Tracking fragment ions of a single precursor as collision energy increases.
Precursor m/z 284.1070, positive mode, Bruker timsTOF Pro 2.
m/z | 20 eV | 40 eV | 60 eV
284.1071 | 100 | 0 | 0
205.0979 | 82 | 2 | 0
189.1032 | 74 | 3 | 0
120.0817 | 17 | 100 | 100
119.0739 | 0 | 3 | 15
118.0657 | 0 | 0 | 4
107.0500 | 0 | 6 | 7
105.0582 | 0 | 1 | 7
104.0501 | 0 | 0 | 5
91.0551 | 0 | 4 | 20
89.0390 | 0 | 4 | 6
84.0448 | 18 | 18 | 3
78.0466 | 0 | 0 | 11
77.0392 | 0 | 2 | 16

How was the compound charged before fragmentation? [M+H]+
Which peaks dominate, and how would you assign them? 189.1032 C11H13N2O+; 91.0551 C7H7+; 84.0448 C4H6NO+; 78.0466 C6H6+; 77.0392 C6H5+
Composition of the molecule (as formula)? C12H17N3O3S
State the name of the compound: N-{[4-(methylsulfamoyl)phenyl]methyl}azetidine-1-carboxamide
Resolved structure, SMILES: CNS(=O)(=O)c1ccc(CNC(=O)N2CCC2)cc1
